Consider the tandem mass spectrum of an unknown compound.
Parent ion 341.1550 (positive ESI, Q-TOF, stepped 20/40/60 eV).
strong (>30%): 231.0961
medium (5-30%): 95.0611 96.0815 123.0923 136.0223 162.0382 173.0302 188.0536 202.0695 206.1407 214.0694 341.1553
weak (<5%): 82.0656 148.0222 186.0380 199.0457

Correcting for [M+H]+, the parent compound comes out at 341.1550 - 1.0073 = 340.1477 Da.
Neutral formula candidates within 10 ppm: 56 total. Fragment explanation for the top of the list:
C14H21FN6OS -1.3 ppm, 100%
C14H27ClFN2O2P -1.6 ppm, 83%
C11H19F3N6O3 +1.9 ppm, 87%
C17H20N6S +2.1 ppm, 100%
Equal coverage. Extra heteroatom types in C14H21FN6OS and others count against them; C17H20N6S stands (+2.1 ppm, RDBE 11).
Product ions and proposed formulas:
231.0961 C13H15N2S+, loss of C4H6N4
214.0694 C13H12NS+, loss of C4H9N5
206.1407 C10H16N5+, loss of C7H5NS
202.0695 C12H12NS+, loss of C5H9N5
96.0815 C6H10N+, loss of C11H11N5S
Fragment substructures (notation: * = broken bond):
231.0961 *CN1CCCCC1c1nc2ccccc2s1
206.1407 *C1CCCCN1Cc1nnnn1C1CC1
202.0695 *CCCCC(*)c1nc2ccccc2s1
96.0815 *CN1CCCCC1*
Identified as 2-{1-[(1-cyclopropyl-1H-1,2,3,4-tetrazol-5-yl)methyl]piperidin-2-yl}-1,3-benzothiazole (C17H20N6S); SMILES: c1ccc2sc(C3CCCCN3Cc3nnnn3C3CC3)nc2c1
